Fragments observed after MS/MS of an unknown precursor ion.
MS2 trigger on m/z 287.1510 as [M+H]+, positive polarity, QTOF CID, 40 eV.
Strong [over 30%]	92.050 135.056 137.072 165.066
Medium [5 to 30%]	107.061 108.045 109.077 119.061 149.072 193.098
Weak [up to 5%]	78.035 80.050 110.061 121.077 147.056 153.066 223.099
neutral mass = 286.1430
precursor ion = C15H19N4O2+
formula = C15H18N4O2
smiles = CCOC(=O)c1cccnc1N(C)CCc1cnccn1
